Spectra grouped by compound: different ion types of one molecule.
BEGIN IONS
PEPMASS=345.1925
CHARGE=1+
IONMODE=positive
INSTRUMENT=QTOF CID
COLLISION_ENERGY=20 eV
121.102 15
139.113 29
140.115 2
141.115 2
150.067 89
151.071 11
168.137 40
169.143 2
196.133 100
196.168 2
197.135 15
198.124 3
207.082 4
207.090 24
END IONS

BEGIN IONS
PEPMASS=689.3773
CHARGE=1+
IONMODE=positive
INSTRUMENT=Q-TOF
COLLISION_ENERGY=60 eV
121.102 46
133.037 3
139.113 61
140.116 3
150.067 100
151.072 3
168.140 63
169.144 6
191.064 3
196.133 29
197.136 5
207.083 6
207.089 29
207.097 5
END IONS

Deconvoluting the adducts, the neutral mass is 344.1852 from 345.1925 as [M+H]+, 344.1850 from 689.3773 as [2M+H]+.
1. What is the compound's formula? C18H24N4O3
2. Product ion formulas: from the [M+H]+ precursor, 207.090 C9H11N4O2+, 196.133 C11H18NO2+, 168.137 C10H18NO+, 150.067 C7H8N3O+, 139.113 C9H15O+
3. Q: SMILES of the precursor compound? O=C(CCC1CCCCC1)NCC(=O)Nc1ccc2[nH]c(=O)[nH]c2c1
4. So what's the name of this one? 3-cyclohexyl-N-{[(2-oxo-2,3-dihydro-1H-1,3-benzodiazol-5-yl)carbamoyl]methyl}propanamide
